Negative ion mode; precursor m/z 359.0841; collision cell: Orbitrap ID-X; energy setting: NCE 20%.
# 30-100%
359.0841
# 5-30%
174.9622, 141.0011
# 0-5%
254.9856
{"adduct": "[M-H]-", "candidate_formulas": "C15H21ClN2O4S (+0.9 ppm), C14H13FN8OS (-0.9 ppm), C13H12N8O5 (-4.7 ppm); 62 CHNOPSFCl formulas within 5 ppm", "formula": "C15H21ClN2O4S", "smiles": "CC(NS(=O)(=O)c1ccc(Cl)cc1)C(=O)NCC1(O)CCCC1"}
